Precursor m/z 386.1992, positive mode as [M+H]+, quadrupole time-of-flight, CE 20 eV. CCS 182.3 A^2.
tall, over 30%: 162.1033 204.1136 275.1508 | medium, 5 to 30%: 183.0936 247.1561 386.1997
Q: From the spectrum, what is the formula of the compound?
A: C20H24FN5O2
Q: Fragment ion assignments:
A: 275.1508 C14H19N4O2+, 204.1136 C11H14N3O+, 183.0936 C9H12FN2O+
Q: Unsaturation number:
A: 11
Q: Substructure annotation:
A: amide, nitrile, benzene ring, pyrazole, aryl fluoride
Q: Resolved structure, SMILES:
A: C(=O)(CN(C)C(=O)CCc1c(C)nn(CCC#N)c1C)Nc1cccc(F)c1
